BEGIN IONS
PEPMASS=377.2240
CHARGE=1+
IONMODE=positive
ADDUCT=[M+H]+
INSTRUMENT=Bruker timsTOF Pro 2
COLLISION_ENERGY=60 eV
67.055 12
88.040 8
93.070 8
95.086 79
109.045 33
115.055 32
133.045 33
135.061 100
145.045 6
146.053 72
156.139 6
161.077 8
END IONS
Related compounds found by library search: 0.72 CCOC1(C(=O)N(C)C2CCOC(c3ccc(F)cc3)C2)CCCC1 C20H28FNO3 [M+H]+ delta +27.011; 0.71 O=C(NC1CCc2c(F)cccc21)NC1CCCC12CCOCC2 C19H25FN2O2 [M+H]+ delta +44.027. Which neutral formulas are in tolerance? C21H29FN2O3 (+1.3 ppm), C11H27F3N8O3 (+2.4 ppm), C19H34FO4P (-3.1 ppm), C16H30ClFN6O (+3.6 ppm), C26H29FO (-9.4 ppm); 44 CHNOPSFCl formulas within 10 ppm. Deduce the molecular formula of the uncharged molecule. C21H29FN2O3. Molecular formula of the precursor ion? C21H30FN2O3+. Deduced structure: O=C(NC1CCOC(c2ccc(F)cc2)C1)N1CCOCC2(CCCC2)C1.
